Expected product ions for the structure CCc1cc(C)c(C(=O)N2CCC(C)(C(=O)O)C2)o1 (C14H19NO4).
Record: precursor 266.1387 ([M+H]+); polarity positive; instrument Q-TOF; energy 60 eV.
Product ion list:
large: 137.061 [C8H9O2+]
medium: 77.040 [C6H5+], 79.056 [C6H7+], 81.071 [C6H9+], 94.043 [C6H6O+], 122.037 [C7H6O2+]
small: 91.055 [C7H7+]
Collision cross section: 161.1
